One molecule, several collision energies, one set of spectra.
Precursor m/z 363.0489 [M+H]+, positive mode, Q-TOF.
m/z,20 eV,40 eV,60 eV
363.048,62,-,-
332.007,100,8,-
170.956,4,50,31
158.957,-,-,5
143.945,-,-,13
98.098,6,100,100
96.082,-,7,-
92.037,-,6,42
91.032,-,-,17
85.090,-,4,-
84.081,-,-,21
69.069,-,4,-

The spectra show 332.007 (C11H15BrN3O2S+) as the strongest signal at low energy, with 98.098 (C6H12N+) taking its place at high energy.
Q: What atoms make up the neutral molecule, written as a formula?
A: C12H19BrN4O2S
Q: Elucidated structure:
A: CNCC1CCN(S(=O)(=O)c2cc(Br)cnc2N)CC1
